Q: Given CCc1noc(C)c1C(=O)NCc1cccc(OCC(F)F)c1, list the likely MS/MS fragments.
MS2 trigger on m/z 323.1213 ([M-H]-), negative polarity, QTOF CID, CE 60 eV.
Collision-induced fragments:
strong (>30%): 65.9983 82.0303 [C4H4NO-] 118.0294 [C7H4NO-] 120.0457 [C7H6NO-] 137.0353 [C6H5N2O2-]
medium (5-30%): 81.0343 [C5H5O-] 83.0518 92.0271 [C6H4O-] 92.0511 94.0313 133.0686 151.0509 [C7H7N2O2-]
